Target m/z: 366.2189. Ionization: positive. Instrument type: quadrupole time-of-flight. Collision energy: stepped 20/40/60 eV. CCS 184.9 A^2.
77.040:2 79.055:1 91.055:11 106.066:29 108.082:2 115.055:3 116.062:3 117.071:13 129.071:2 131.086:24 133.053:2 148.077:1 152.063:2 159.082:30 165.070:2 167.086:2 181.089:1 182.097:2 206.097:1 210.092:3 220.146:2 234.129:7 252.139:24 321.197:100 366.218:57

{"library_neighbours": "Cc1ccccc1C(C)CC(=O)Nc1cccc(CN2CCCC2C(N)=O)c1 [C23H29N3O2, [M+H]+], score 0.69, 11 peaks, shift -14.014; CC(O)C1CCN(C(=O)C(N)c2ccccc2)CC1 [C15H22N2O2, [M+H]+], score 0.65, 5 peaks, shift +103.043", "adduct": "[M+H]+", "formula": "C22H27N3O2", "neutral_losses": "CH3NO (formamide (or NH3 + CO)) to 321.197", "diagnostic_ions": "91.055 = benzyl/tropylium", "smiles": "NC(=O)C1CCCN1Cc1cccc(NC(=O)CCCc2ccccc2)c1", "name": "1-{[3-(4-phenylbutanamido)phenyl]methyl}pyrrolidine-2-carboxamide"}
